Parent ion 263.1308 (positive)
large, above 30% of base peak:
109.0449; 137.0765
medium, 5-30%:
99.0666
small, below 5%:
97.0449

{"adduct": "[M+H]+", "formula": "C13H15FN4O", "groups": "amide; benzene ring; aryl fluoride", "smiles": "Cn1cnnc1NC(=O)C(C)(C)c1ccc(F)cc1", "instrument": "Bruker timsTOF Pro 2", "collision_energy": "40 eV", "ccs": "157.4"}
